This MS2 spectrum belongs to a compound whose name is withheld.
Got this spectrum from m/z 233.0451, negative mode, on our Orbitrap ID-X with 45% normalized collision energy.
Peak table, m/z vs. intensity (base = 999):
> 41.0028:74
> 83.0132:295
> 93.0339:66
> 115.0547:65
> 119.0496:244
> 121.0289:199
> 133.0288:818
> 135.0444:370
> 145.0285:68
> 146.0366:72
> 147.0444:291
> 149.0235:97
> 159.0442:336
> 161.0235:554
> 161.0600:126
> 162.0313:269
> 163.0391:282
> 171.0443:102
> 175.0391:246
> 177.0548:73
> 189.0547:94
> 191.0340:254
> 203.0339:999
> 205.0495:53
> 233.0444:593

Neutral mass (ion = [M-H]-): 233.0451 + 1.0073 = 234.0524 Da.
There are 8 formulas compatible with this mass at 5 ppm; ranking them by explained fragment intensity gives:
C12H10O5 -1.9 ppm, 100%
C10H12F2O2S -1.0 ppm, 92%
C6H11N4O4P +2.5 ppm, 73%
Second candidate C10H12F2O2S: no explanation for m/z 171.0443. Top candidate C12H10O5: C11H7O2-.
Fragment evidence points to C12H10O5; deviation -1.9 ppm, 8 rings plus double bonds.
Reading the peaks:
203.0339 C11H7O4-, loss of formaldehyde (CH2O)
163.0391 C9H7O3-, loss of C3H2O2
161.0235 C9H5O3-, loss of C3H4O2
159.0442 C10H7O2-, loss of C2H2O3
147.0444 C9H7O2-, loss of C3H2O3
135.0444 C8H7O2-, loss of C4H2O3
133.0288 C8H5O2-, loss of C4H4O3
Fragments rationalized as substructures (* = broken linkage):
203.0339 *c1cc(O)cc2oc(=O)c(C(C)=O)cc12
163.0391 *c1cc2c(*)cc(O)cc2oc1=O
161.0235 *c1cc2c(*)cc(O)cc2oc1=O
Is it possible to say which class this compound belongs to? Phenylpropanoids and polyketides > Coumarins and derivatives > Hydroxycoumarins
Final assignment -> Armillarisin A, C12H10O5, CC(=O)c1cc2c(CO)cc(O)cc2oc1=O
